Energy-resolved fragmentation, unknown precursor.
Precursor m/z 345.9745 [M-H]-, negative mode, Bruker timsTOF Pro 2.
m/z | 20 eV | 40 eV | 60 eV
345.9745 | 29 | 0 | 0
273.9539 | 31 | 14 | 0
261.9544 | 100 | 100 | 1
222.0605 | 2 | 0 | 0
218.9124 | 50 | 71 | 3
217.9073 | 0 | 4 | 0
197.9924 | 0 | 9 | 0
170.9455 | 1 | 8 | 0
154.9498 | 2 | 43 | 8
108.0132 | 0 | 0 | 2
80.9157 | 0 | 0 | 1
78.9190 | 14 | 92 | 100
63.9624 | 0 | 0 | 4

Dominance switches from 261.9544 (C8H9BrNO2S-) to 78.9190 (Br-) across the collision energy range.
Question: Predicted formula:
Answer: C12H14BrNO4S
Question: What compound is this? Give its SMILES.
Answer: CCN(C1CC1)S(=O)(=O)c1ccc(C(=O)O)cc1Br
